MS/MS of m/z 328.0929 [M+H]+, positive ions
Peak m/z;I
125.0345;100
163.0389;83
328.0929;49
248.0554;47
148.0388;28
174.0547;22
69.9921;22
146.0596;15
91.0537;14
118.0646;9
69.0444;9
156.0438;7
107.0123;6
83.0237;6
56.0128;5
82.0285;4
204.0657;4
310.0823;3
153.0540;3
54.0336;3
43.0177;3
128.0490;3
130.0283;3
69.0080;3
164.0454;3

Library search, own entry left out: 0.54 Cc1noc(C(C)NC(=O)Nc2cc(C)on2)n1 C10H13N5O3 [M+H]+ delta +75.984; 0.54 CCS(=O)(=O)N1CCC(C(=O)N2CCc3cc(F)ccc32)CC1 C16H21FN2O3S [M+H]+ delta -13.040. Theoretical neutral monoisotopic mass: 327.0855. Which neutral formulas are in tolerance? C6H17ClF3N7OS (+0.1 ppm), C16H13N3O5 (+0.3 ppm), C16H19ClFNOS (-1.1 ppm), C11H14ClN7O3 (+2.9 ppm); 36 CHNOPSFCl formulas within 5 ppm. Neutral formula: C16H13N3O5. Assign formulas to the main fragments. 174.0547 C10H8NO2+; 148.0388 C8H6NO2+; 146.0596 C9H8NO+; 125.0345 C5H5N2O2+; 91.0537 C7H7+. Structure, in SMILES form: Cc1cc(NC(=O)c2cc(-c3ccc4c(c3)OCCO4)on2)no1. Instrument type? Orbitrap ID-X. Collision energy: NCE 20/30/60 merged.
